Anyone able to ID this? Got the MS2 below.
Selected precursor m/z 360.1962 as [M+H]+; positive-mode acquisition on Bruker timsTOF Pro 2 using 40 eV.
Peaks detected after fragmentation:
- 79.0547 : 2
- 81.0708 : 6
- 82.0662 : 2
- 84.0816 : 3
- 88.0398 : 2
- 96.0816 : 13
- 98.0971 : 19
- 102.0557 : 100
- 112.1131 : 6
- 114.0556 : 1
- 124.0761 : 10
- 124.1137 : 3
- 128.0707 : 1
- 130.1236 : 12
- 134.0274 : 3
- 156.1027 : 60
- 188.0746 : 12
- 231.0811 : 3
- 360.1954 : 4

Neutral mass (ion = [M+H]+): 360.1962 - 1.0073 = 359.1889 Da.
Mass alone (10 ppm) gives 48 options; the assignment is C16H29N3O4S, error +2.9 ppm, RDBE 4.
Observed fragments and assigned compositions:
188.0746 C8H14NO2S+, loss of C8H16N2O2
156.1027 C8H14NO2+, loss of C8H16N2O2S
130.1236 C7H16NO+, loss of C9H14N2O3S
98.0971 C6H12N+, loss of C10H18N2O4S
96.0816 C6H10N+, loss of C10H20N2O4S
Substructure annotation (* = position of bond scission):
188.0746 *C1CCCN(S(=O)(=O)C2CC2)C1
156.1027 *C(=O)N1CCCC(OC)CC1
130.1236 *N1CCCC(OC)CC1
98.0971 *C1CCCN(*)CC1
Verdict: N-[(3R)-1-(cyclopropanesulfonyl)piperidin-3-yl]-4-methoxyazepane-1-carboxamide, formula C16H29N3O4S, SMILES COC1CCCN(C(=O)NC2CCCN(S(=O)(=O)C3CC3)C2)CC1.
